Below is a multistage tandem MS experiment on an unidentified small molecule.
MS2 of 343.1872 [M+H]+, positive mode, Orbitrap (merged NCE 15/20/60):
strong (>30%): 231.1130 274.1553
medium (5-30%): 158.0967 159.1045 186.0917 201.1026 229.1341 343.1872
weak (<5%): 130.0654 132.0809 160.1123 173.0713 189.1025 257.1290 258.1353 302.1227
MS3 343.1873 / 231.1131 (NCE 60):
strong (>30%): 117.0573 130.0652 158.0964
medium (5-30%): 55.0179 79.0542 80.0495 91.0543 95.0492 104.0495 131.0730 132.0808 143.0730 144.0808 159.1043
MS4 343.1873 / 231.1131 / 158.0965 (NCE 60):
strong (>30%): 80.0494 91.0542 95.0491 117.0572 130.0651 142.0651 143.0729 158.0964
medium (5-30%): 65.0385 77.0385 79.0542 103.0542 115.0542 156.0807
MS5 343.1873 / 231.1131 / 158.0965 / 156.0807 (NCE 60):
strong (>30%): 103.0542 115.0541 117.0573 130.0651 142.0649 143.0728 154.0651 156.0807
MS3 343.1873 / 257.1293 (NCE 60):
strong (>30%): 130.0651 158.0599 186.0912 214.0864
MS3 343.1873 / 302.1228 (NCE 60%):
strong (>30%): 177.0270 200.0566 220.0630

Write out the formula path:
C17H23N6O2+, minus C4H8N4 gives C13H15N2O2+, minus C2H3NO2 gives C11H12N+, minus H2 gives C11H10N+
C17H23N6O2+, minus C2H6N4 gives C15H17N2O2+
{"formula": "C17H22N6O2", "smiles": "NC(=O)C1CCCN(c2ccc(C(=O)NCCn3cncn3)cc2)C1"}
